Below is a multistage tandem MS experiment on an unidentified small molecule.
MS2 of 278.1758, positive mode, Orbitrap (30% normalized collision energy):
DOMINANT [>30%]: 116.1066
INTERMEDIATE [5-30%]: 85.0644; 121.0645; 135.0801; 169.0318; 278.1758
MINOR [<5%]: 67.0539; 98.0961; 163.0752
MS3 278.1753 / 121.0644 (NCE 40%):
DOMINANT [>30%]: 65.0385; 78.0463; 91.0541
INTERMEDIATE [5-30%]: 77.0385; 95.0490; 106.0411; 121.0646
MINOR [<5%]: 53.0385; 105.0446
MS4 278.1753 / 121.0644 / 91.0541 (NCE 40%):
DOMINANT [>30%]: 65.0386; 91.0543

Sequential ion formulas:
C16H24NO3+, minus C8H15NO2 gives C8H9O+, minus CH2O gives C7H7+
adduct: [M+H]+
formula: C16H23NO3
smiles: COc1cccc(CCC(=O)N(C)CC2CCCO2)c1
